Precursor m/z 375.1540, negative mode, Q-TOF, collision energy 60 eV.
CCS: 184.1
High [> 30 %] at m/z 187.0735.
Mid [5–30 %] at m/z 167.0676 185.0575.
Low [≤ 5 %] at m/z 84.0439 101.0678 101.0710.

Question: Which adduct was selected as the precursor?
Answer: [M+HCOO]-
Question: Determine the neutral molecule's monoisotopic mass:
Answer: 330.1555
Question: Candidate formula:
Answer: C16H21F3N2O2
Question: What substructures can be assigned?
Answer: amide, benzene ring, trifluoromethyl
Question: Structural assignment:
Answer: CC(=O)NC(C)C(=O)NCC(C)(C)c1cccc(C(F)(F)F)c1
